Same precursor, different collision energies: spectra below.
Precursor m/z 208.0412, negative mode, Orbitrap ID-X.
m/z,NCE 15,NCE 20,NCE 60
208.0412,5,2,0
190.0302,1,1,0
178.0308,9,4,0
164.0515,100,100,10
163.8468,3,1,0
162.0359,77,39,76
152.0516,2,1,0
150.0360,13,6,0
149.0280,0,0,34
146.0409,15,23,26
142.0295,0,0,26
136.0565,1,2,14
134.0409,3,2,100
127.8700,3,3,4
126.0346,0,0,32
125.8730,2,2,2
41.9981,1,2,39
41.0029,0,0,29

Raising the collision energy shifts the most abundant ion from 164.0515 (C9H7FNO-) to 134.0409 (C8H5FN-).
1. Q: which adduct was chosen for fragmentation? [M-H]-
2. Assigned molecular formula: C10H8FNO3
3. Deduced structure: O=C1CC(C(=O)O)c2ccc(F)cc2N1
